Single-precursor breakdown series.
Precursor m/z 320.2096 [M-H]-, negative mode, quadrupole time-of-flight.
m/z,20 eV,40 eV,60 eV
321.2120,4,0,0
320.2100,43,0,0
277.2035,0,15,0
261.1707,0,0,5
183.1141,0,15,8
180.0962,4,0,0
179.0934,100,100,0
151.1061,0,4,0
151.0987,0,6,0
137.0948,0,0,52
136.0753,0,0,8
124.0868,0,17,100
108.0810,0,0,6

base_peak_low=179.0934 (C8H11N4O-); base_peak_high=124.0868 (C6H10N3-)
Give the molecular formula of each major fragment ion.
277.2035 C15H25N4O-; 183.1141 C9H15N2O2-; 179.0934 C8H11N4O-; 124.0868 C6H10N3-
Formula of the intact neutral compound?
C16H27N5O2
Structure, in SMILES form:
CC(C)(C)c1nc(CNC(=O)N2CCC3(CCOCC3)C2)n[nH]1
